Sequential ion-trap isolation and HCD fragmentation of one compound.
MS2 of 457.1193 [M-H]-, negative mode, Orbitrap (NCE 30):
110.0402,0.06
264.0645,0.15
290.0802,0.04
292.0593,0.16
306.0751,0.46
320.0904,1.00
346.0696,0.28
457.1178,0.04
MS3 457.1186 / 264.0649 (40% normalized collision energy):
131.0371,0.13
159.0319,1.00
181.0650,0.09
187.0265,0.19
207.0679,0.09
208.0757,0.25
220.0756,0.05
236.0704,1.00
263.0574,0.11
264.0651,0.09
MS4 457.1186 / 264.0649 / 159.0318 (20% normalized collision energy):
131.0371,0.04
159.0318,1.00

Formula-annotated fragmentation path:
C26H18FN2O5-, minus C10H8FNO2 gives C16H10NO3-
Determine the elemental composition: C26H19FN2O5
Proposed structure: O=C(Cn1cc(C(=O)c2ccccc2)c(=O)c2cc3c(cc21)OCCO3)Nc1ccc(F)cc1
